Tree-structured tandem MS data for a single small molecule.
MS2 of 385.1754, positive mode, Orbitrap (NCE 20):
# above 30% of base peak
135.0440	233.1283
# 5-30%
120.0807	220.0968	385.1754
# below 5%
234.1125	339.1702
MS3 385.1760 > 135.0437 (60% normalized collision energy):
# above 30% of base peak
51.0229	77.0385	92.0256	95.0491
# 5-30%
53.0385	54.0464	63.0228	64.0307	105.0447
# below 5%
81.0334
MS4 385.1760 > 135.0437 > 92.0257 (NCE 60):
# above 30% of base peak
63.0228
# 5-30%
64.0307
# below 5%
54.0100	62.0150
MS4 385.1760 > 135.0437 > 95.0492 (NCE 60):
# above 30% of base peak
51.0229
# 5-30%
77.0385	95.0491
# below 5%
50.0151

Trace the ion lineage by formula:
C21H25N2O5+ -(C13H18N2O3)-> C8H7O2+ -(C2H3O)-> C6H4O+
C21H25N2O5+ -(C13H18N2O3)-> C8H7O2+ -(C2O)-> C6H7O+
{"adduct": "[M+H]+", "formula": "C21H24N2O5", "smiles": "COc1ccc(C(=O)NCCCC(=O)NC(Cc2ccccc2)C(=O)O)cc1"}
